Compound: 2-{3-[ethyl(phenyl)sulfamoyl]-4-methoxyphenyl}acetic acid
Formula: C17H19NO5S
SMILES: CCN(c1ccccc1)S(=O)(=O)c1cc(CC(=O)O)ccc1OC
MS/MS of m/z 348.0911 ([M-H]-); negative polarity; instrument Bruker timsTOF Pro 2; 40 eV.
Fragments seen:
    ProductMz rel. int. [%]    annotation
     244.0539            13
     168.9973           100      C7H5O3S-
     151.1040             4
     151.0867             9
     121.0289            12       C7H5O2-
     105.0340            43        C7H5O-
CCS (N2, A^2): 251.4
